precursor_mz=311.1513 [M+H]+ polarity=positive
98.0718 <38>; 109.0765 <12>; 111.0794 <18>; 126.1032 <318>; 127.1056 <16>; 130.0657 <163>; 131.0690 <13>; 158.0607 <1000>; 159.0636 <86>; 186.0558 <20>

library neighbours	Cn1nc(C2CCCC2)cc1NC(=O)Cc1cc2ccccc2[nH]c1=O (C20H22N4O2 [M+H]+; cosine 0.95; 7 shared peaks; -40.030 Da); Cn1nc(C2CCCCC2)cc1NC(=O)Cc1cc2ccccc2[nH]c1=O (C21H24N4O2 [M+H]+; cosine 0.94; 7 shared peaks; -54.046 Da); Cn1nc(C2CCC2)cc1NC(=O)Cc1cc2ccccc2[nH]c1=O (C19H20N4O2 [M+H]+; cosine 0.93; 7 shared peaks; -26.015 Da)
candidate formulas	C15H23N2O3P (-2.0 ppm), C8H20FN8O2P (+3.0 ppm), C17H18N4O2 (+3.4 ppm), C11H20F2N4O4 (-4.0 ppm); 32 CHNOPSFCl formulas within 10 ppm
formula	C17H18N4O2
fragments	158.0607 C10H8NO+; 130.0657 C9H8N+; 126.1032 C6H12N3+
groups	amide; benzene ring; pyridine; pyrazole
smiles	C(=O)(Cc1cc2ccccc2[nH]c1=O)Nc1cc(CC)nn1C
instrument	Bruker timsTOF Pro 2
collision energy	40 eV
ccs	176.7
